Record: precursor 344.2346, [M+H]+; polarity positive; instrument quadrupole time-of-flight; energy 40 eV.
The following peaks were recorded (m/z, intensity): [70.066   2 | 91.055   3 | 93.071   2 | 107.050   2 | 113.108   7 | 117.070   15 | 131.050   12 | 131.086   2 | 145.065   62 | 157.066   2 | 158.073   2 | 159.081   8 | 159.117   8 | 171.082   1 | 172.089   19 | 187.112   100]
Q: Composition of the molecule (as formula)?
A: C20H29N3O2
Q: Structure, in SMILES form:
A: Cc1c(C(NC(=O)CN2CCN(C)CC2)C(C)C)oc2ccccc12
